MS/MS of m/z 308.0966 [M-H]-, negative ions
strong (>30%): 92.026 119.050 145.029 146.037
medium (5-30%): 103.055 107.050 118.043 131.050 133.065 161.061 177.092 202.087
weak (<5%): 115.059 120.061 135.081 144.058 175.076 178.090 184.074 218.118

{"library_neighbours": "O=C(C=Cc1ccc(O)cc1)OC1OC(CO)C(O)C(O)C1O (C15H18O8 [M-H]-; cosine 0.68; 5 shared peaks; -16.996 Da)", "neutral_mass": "309.1035", "formula": "C15H19NO4S", "fragments": "161.061 C10H9O2-; 146.037 C9H6O2-; 145.029 C9H5O2-; 119.050 C8H7O-; 92.026 C6H4O-", "rdbe": "7", "groups": "carboxylic acid; amide; methoxy; thioether; benzene ring", "smiles": "COc1cccc(CCC(=O)NC2(C(=O)O)CCSC2)c1", "instrument": "Bruker timsTOF Pro 2", "collision_energy": "60 eV", "ccs": "171.8"}
